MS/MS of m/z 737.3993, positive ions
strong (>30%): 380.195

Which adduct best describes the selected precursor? [2M+Na]+. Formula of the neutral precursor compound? C20H27N3O3. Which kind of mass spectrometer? Bruker timsTOF Pro 2. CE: 20/40/60 eV combined. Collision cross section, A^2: 275.4.
